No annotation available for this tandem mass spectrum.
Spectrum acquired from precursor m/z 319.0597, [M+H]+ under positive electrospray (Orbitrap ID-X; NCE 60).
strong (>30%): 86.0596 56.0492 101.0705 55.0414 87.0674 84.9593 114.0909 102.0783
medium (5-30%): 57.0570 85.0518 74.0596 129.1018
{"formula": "C13H16Cl2N2O3", "smiles": "CC(Oc1ccc(Cl)cc1Cl)C(=O)NN1CCOCC1"}
